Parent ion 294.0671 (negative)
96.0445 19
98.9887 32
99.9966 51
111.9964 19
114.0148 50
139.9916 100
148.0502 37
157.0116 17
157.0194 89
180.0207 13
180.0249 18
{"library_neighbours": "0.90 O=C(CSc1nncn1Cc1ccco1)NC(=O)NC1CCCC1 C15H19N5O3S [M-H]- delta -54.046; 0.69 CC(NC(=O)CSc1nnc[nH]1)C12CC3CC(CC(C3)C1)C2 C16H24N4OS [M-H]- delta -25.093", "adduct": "[M-H]-", "formula": "C11H13N5O3S", "precursor_ion": "C11H12N5O3S-", "smiles": "c1(Cn2cnnc2SCC(=O)NC(=O)NC)ccco1", "instrument": "Bruker timsTOF Pro 2", "collision_energy": "40 eV", "ccs": "183.2"}
